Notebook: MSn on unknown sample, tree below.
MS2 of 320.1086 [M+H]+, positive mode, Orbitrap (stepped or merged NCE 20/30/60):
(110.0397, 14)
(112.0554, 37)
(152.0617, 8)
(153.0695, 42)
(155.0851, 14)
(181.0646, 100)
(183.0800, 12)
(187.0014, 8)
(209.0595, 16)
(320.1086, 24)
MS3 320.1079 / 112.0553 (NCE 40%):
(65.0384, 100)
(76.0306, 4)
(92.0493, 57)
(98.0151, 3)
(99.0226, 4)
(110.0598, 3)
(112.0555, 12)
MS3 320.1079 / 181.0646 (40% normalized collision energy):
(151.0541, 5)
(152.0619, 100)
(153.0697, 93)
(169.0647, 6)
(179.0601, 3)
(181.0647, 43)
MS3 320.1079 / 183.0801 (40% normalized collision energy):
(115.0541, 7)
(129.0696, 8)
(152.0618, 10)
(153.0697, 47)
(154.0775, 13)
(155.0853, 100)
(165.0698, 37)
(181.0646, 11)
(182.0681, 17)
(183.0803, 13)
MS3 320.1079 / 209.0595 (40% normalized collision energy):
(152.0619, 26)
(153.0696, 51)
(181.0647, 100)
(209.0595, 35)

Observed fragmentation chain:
C20H15FNO2+, minus C14H8O2 gives C6H7FN+
C20H15FNO2+, minus C7H6FNO gives C13H9O+
C20H15FNO2+, minus C7H4FNO gives C13H11O+
C20H15FNO2+, minus C6H6FN gives C14H9O2+
{"formula": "C20H14FNO2", "smiles": "c1cccc2ccc3occ(CC(=O)Nc4ccccc4F)c3c12"}
